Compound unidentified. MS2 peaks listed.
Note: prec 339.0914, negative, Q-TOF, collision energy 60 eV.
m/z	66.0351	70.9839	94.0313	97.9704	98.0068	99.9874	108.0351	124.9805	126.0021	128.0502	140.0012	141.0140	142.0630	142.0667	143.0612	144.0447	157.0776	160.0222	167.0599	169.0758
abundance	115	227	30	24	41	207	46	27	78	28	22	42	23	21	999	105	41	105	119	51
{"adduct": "[M-H]-", "formula": "C17H16N4O2S", "smiles": "O=C(c1csc(=O)[nH]1)N1CCN(c2ccc3ccccc3n2)CC1", "name": "4-[4-(quinolin-2-yl)piperazine-1-carbonyl]-2,3-dihydro-1,3-thiazol-2-one"}
